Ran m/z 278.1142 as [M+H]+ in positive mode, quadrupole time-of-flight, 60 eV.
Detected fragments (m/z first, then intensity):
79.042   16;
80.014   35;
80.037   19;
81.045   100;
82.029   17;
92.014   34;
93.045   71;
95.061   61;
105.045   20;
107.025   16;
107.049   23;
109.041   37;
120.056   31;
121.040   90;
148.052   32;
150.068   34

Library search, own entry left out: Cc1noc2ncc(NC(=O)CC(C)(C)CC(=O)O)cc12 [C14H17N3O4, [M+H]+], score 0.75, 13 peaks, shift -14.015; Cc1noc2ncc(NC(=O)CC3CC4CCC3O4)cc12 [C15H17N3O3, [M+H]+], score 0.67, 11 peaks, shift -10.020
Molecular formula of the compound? C13H15N3O4
Which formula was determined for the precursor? C13H16N3O4+
Structure, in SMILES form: Cc1noc2ncc(NC(=O)CC(C)CC(=O)O)cc12
Compound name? 3-methyl-4-({3-methyl-[1,2]oxazolo[5,4-b]pyridin-5-yl}carbamoyl)butanoic acid
